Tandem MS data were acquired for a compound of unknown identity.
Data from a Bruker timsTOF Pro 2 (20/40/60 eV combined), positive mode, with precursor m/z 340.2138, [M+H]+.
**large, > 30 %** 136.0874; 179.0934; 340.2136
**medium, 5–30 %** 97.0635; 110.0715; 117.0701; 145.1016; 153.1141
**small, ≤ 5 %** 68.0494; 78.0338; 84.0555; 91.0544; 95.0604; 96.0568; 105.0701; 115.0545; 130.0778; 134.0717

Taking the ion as [M+H]+, the neutral mass is 340.2138 - 1.0073 = 339.2065 Da.
Considering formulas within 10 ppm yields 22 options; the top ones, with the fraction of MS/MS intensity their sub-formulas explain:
C11H27ClFN9 +1.0 ppm, 53%
C16H26FN5O2 -1.6 ppm, 100%
C19H25N5O +1.8 ppm, 100%
C16H29N5OS -8.1 ppm, 100%
Equal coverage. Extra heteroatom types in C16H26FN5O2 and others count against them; C19H25N5O stands (+1.8 ppm, RDBE 10).
Candidate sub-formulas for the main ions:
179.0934 C8H11N4O+, loss of C11H15N
153.1141 C7H13N4+, loss of C12H13NO
145.1016 C11H13+, loss of C8H13N5O
136.0874 C7H10N3+, loss of C12H16N2O
97.0635 C6H9O+, loss of C13H17N5
Substructures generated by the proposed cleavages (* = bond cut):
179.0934 *C(=O)NC1CCc2nc(C)nn2C1
153.1141 *NC1CCc2nc(C)nn2C1
145.1016 *CC1(C)Cc2ccccc2C1
136.0874 *C1CCc2nc(C)nn2C1
The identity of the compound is Cc1nc2n(n1)CC(NC(=O)NCC1(C)Cc3ccccc3C1)CC2, formula C19H25N5O.
